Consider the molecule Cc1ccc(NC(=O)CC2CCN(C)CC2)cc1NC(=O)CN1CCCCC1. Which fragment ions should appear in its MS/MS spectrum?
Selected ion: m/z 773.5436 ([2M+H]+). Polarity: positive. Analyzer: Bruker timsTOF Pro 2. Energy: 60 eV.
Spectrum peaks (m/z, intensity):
387.2745: 100, 248.1760: 5, 140.1082: 16, 98.0948: 6
